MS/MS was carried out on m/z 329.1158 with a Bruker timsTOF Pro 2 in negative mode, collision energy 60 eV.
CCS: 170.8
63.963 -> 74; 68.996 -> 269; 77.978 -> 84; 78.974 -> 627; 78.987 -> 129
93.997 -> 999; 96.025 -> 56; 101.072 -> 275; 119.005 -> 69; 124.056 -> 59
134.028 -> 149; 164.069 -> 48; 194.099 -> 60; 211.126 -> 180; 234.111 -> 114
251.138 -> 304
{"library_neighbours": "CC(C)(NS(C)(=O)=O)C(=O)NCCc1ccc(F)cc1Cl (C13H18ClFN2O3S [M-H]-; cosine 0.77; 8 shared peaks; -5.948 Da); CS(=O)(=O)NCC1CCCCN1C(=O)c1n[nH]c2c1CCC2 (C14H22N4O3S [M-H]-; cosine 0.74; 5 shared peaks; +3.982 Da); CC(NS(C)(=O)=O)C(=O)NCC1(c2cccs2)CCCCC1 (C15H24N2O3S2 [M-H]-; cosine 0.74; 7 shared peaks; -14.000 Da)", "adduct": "[M-H]-", "neutral_mass": "330.1225", "formula": "C12H21F3N2O3S", "precursor_ion": "C12H20F3N2O3S-", "smiles": "CC(C)(NS(C)(=O)=O)C(=O)NC1CCC(C(F)(F)F)CC1"}
